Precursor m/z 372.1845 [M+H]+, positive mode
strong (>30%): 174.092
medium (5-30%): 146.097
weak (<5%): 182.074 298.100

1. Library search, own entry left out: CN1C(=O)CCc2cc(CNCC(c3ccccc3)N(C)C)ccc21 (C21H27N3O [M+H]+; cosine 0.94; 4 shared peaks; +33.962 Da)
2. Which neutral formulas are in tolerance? C17H27FN3O3P (-0.5 ppm), C21H26ClN3O (+2.1 ppm), C14H28F2N3O4P (-3.6 ppm); 55 CHNOPSFCl formulas within 10 ppm
3. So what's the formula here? C21H26ClN3O
4. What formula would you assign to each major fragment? 174.092 C11H12NO+, 146.097 C10H12N+
5. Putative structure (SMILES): c1(C(CNCc2ccc3c(c2)CCC(=O)N3C)N(C)C)ccccc1Cl
6. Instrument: Bruker timsTOF Pro 2
7. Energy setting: 40 eV
8. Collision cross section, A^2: 187.4
